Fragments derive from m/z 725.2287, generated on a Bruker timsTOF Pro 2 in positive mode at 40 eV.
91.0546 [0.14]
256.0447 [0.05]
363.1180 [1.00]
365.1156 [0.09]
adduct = [2M+H]+
neutral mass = 362.1100
formula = C18H19FN2O3S
diagnostic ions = 91.0546 = benzyl/tropylium
smiles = O=C(NCc1ccccc1)c1ccc(F)c(S(=O)(=O)N2CCCC2)c1
